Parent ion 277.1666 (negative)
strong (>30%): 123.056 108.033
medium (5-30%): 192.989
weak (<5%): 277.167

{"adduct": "[M-H]-", "formula": "C14H22N4O2", "fragments": "123.056 C6H7N2O-, 108.033 C5H4N2O-", "smiles": "O(C)c1ccc(NC(=O)NCC2CCN(C)CC2)cn1", "instrument": "Orbitrap ID-X, MSn scans merged into one pseudo-MS2", "collision_energy": "NCE 20/30/40/60 merged"}
